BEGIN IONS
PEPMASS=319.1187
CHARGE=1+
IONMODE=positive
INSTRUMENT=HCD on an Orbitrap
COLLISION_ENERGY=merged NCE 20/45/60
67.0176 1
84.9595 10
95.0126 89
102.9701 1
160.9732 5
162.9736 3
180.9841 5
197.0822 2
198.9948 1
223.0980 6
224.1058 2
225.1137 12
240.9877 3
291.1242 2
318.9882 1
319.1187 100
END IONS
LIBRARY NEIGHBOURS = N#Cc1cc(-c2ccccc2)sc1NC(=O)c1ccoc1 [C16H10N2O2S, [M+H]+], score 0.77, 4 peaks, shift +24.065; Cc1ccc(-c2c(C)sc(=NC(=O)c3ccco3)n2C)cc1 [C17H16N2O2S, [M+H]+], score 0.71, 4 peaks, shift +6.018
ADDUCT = [M+H]+
NEUTRAL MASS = 318.1117
CANDIDATE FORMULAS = C18H14N4O2 (-0.8 ppm), C8H23N4O5PS (-3.9 ppm), C15H15FN4O3 (-4.4 ppm); 33 CHNOPSFCl formulas within 5 ppm
FORMULA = C18H14N4O2
GROUPS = amide; nitrile; benzene ring; furan; imidazole
SMILES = N#Cc1cccc(-c2cn3c(n2)N(C(=O)c2ccoc2)CCC3)c1
NAME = 3-[8-(FURAN-3-CARBONYL)-5H,6H,7H,8H-IMIDAZO[1,2-A]PYRIMIDIN-2-YL]BENZONITRILE
